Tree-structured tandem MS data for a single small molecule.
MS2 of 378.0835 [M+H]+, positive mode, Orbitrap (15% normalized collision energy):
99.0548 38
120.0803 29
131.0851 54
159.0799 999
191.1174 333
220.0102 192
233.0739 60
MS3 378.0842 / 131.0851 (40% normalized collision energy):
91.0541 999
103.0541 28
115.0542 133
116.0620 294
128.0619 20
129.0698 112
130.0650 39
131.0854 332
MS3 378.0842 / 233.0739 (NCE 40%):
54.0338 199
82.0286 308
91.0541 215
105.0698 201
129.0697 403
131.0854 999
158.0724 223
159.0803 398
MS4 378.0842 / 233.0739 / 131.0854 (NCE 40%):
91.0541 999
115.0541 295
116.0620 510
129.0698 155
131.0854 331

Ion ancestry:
C18H18ClFN3OS+, minus C8H7ClFN3OS gives C10H11+
C18H18ClFN3OS+, minus C6H5ClFN gives C12H13N2OS+, minus C2H2N2OS gives C10H11+
Which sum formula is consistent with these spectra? C18H17ClFN3OS
Compound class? Halobenzenes
Assigned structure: Cc1ccc(C2CC2C(=O)NNC(=S)Nc2ccc(F)c(Cl)c2)cc1
Name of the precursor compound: N-(3-chloro-4-fluorophenyl)-2-{[2-(4-methylphenyl)cyclopropyl]carbonyl}hydrazinecarbothioamide
